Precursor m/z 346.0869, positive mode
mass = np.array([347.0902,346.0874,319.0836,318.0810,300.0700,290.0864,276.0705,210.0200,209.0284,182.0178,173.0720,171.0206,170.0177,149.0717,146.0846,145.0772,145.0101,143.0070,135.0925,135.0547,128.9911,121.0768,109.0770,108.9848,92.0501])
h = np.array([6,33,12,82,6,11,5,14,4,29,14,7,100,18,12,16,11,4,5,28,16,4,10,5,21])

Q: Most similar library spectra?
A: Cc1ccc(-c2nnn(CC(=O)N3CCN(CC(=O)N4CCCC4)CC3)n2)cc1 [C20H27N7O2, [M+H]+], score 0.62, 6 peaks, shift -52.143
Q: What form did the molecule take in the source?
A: [M+H]+
Q: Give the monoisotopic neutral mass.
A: 345.0793
Q: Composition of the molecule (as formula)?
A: C16H13ClFN5O
Q: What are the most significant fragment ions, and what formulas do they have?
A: 135.0547 C7H7N2O+; 128.9911 C6H3ClF+
Q: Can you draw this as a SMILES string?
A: Cc1ccnc(NC(=O)c2nnn(-c3ccc(Cl)cc3F)c2C)c1
Q: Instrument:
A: Bruker timsTOF Pro 2
Q: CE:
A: stepped 20/40/60 eV
Q: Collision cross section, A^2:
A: 181.6
